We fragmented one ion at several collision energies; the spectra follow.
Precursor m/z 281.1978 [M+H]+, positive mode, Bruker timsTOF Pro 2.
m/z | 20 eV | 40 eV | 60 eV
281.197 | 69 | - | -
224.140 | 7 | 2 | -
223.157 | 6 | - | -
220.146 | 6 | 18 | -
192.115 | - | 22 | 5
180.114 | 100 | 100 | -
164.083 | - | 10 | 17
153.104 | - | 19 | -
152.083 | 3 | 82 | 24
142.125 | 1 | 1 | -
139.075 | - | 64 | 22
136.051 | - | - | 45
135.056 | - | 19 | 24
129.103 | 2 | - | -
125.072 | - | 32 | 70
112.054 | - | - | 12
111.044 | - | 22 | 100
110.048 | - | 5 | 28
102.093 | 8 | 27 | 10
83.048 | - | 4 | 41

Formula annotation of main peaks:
220.146 C12H18N3O+, 192.115 C10H14N3O+, 180.114 C9H14N3O+, 164.083 C8H10N3O+, 152.083 C7H10N3O+, 136.051 C6H6N3O+, 135.056 C7H7N2O+, 125.072 C6H9N2O+
Which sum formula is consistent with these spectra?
C14H24N4O2
SMILES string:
CCn1ccnc(N2CC(C)N(CCO)C(C)C2)c1=O
Molecule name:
1-ethyl-3-[(3R,5S)-4-(2-hydroxyethyl)-3,5-dimethylpiperazin-1-yl]-1,2-dihydropyrazin-2-one
